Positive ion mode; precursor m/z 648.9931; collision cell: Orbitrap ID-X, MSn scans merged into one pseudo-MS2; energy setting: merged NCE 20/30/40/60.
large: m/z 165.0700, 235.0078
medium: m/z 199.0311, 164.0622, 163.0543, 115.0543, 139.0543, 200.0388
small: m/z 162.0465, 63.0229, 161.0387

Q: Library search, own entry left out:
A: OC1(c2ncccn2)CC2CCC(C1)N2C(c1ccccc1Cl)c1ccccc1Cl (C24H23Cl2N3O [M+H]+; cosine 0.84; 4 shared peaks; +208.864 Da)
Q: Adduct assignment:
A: [M]+
Q: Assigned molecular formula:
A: C31H23Cl6N2O+
Q: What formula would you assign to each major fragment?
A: 235.0078 C13H9Cl2+, 200.0388 C13H9Cl+, 199.0311 C13H8Cl+, 165.0700 C13H9+, 164.0622 C13H8+, 163.0543 C13H7+
Q: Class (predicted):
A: Diphenylmethanes
Q: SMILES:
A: C(OC(C[n+]1ccn(C(c2ccc(Cl)cc2)c2ccc(Cl)cc2)c1)c1ccc(Cl)cc1Cl)c1ccc(Cl)cc1Cl
Q: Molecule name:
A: Calmidazolium
